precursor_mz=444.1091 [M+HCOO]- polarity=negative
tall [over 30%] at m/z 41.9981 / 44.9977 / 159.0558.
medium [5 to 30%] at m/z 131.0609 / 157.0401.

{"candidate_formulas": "C20H13F4N5 (+0.5 ppm), C19H18ClN5O3 (+2.7 ppm), C19H26ClNO2S2 (+3.9 ppm); 84 CHNOPSFCl formulas within 5 ppm", "formula": "C19H18ClN5O3", "smiles": "NC(=O)N1CCc2cc(NC(=O)c3cc(N4CCNC4=O)ccc3Cl)ccc21", "instrument": "Orbitrap ID-X", "collision_energy": "NCE 60%"}
